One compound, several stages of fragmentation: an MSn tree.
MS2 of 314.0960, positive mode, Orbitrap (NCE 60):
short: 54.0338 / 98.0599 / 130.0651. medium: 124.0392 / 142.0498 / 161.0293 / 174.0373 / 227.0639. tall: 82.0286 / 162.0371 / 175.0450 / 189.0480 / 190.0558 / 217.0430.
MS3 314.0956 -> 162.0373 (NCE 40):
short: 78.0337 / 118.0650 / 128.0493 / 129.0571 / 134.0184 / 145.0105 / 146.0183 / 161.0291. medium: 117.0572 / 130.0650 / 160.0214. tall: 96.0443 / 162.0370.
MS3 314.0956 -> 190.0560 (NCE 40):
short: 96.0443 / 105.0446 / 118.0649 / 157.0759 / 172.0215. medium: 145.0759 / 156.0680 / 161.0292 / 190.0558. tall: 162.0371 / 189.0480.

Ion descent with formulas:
C16H16N3O2S+ -(C7H8N2O2)-> C9H8NS+
C16H16N3O2S+ -(C6H6NO2)-> C10H10N2S+
adduct: [M+H]+
formula: C16H15N3O2S
smiles: Cc1noc(C)c1C(=O)NCc1ccnc(-c2cccs2)c1
